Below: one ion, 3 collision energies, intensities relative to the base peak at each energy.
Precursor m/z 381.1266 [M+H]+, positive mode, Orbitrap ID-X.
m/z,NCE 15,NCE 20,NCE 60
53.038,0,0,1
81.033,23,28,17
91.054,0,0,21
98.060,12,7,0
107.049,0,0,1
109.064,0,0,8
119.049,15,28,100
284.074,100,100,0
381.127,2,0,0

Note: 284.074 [C16H14NO2S+] is the top peak at low CE, replaced by 119.049 [C8H7O+] once the energy is high.
Annotate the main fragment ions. 284.074 C16H14NO2S+, 119.049 C8H7O+, 98.060 C5H8NO+, 91.054 C7H7+, 81.033 C5H5O+
What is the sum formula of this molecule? C21H20N2O3S
Resolved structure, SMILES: Cc1ccccc1C(=O)Nc1sc2c(c1C(=O)NCc1ccco1)CCC2
Compound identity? N-(2-furylmethyl)-2-[(2-methylbenzoyl)amino]-5,6-dihydro-4H-cyclopenta[b]thiophene-3-carboxamide
